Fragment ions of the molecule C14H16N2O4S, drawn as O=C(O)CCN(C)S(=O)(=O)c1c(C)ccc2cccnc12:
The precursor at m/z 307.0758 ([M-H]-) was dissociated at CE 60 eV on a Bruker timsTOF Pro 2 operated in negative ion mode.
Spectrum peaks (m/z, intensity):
dominant [>30%] | 160.0227,64.9705
intermediate [5-30%] | 188.0178,158.0604,155.0609,142.0654,128.0497,92.9904,91.9802,63.9625
minor [<5%] | 171.0914,167.0606
Ion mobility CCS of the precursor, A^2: 166.9
